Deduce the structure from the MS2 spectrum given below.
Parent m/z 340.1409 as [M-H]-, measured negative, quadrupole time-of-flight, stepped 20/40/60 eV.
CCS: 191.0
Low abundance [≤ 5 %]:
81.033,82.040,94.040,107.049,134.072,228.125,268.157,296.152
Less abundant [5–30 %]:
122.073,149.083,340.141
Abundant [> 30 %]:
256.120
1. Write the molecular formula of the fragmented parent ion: C17H18N5O3-
2. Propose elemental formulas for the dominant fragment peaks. 256.120 C13H14N5O-; 149.083 C7H9N4-; 122.073 C6H8N3-
3. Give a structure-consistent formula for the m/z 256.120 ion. C13H14N5O-
4. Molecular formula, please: C17H19N5O3
5. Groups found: carboxylic acid; amide; pyridine; piperidine
6. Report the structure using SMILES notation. O=C(O)c1ccc(C(=O)N2CCCC(c3nncn3C3CC3)C2)nc1
7. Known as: 6-[3-(4-cyclopropyl-4H-1,2,4-triazol-3-yl)piperidine-1-carbonyl]pyridine-3-carboxylic acid
